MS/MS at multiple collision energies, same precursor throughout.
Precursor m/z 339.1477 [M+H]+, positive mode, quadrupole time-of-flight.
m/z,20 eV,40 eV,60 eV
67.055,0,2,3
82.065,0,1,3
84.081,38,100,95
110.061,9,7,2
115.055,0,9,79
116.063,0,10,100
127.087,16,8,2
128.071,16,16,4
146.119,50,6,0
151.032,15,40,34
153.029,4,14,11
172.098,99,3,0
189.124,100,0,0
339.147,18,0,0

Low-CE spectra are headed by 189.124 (C8H17N2O3+); high-CE spectra are headed by 116.063 (C9H8+).
Provide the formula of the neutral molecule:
C17H23ClN2O3
Structure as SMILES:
O=C(NC1CCc2c(Cl)cccc21)N1CCCC(OCCO)C1
